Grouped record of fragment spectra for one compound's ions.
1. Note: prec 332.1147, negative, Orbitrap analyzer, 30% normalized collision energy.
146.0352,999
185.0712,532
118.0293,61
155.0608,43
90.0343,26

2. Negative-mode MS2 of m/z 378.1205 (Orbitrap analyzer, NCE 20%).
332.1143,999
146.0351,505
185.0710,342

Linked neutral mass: 333.1220 from 332.1147 as [M-H]-, 333.1223 from 378.1205 as [M+HCOO]-
{"formula": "C18H15N5O2", "fragments": "from the [M-H]- precursor, 185.0712 C11H9N2O-; 155.0608 C10H7N2-", "smiles": "C(Cn1nnc2ccccc2c1=O)NC(=O)c1c[nH]c2ccccc12"}
